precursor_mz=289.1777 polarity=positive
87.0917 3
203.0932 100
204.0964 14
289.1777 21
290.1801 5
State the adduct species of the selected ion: [M+H]+. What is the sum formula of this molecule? C14H20N6O. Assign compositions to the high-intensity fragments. 203.0932 C10H11N4O+, 87.0917 C4H11N2+. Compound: 3-amino-N-[3-(propan-2-yl)-[1,2,4]triazolo[4,3-a]pyridin-6-yl]pyrrolidine-1-carboxamide. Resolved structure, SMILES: CC(C)c1nnc2ccc(NC(=O)N3CCC(N)C3)cn12. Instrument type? Bruker timsTOF Pro 2. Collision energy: 20 eV. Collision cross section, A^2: 173.4.
